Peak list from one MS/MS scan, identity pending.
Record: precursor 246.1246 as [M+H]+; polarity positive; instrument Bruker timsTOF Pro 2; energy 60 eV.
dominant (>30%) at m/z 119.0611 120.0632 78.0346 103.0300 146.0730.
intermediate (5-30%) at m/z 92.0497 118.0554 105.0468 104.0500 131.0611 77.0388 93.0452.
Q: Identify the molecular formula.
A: C13H15N3O2
Q: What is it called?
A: 6-(morpholin-4-yl)-N-(prop-2-yn-1-yl)pyridine-3-carboxamide
Q: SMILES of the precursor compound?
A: C#CCNC(=O)c1ccc(N2CCOCC2)nc1
